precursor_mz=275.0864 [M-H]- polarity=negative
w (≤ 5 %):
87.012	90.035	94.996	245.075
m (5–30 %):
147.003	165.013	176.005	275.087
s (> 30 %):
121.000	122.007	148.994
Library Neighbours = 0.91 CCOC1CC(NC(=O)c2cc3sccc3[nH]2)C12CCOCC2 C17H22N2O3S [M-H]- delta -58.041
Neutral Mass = 276.0932
Formula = C14H16N2O2S
Fragments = 148.994 C7H3NOS-, 122.007 C6H4NS-, 121.000 C6H3NS-
Rdbe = 8
Smiles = O=C(NC1CC12CCOCC2)c1cc2sccc2[nH]1
Instrument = Bruker timsTOF Pro 2
Collision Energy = 40 eV
Ccs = 168.4
